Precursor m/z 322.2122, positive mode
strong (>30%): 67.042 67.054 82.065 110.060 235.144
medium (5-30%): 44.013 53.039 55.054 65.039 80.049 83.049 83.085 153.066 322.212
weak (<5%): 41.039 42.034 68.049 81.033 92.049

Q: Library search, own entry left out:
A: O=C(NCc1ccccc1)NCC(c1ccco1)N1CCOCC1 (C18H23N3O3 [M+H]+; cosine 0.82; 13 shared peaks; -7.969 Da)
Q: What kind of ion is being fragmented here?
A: [M+H]+
Q: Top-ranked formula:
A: C17H27N3O3
Q: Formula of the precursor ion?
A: C17H28N3O3+
Q: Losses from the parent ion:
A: C4H9NO (morpholine) to 235.144
Q: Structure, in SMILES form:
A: O=C(NCC(c1ccco1)N1CCOCC1)NC1CCCCC1
Q: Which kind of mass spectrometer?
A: Orbitrap ID-X, MSn scans merged into one pseudo-MS2
Q: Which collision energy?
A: NCE 20/30/40/60 merged
